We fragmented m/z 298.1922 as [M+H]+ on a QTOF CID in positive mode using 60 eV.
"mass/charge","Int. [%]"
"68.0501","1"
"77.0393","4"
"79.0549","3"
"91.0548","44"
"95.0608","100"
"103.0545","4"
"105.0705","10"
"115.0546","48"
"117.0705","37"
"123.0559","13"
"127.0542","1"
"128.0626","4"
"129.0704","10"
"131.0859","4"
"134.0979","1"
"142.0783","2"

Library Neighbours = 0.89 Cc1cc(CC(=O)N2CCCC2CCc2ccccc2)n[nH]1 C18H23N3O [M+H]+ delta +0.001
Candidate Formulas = C18H23N3O (+2.7 ppm), C13H29FNO3P (-6.7 ppm), C14H29ClFNO2 (-7.3 ppm), C11H20FN9 (+7.9 ppm); 14 CHNOPSFCl formulas within 10 ppm
Formula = C18H23N3O
Precursor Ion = C18H24N3O+
Name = 1-(2,5-dimethyl-3-phenylpyrrolidin-1-yl)-2-(1-methyl-1H-pyrazol-4-yl)ethan-1-one
Smiles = CC1CC(c2ccccc2)C(C)N1C(=O)Cc1cnn(C)c1
